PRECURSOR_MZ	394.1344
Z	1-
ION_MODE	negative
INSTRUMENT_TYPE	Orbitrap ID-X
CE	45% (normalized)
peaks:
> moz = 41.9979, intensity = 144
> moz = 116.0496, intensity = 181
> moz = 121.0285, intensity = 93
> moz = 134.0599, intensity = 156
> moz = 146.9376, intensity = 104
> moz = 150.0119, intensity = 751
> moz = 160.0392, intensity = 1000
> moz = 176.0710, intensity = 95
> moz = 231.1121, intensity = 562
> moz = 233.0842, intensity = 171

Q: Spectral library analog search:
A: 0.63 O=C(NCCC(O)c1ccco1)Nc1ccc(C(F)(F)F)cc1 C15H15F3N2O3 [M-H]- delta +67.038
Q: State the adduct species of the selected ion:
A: [M-H]-
Q: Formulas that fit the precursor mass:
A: C14H20F3N5O5 (+0.1 ppm), C20H21N5O2S (+0.2 ppm), C11H25Cl2F2N7O2 (+0.5 ppm); 61 CHNOPSFCl formulas within 5 ppm
Q: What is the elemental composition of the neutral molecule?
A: C20H21N5O2S
Q: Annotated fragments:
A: 176.0710 C10H10NO2-, 41.9979 CNO-
Q: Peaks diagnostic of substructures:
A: 41.9979 = cyanate
Q: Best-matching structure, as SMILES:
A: O=C(CNC(=O)c1ccccc1)NC1CCN(c2nc3cccnc3s2)CC1
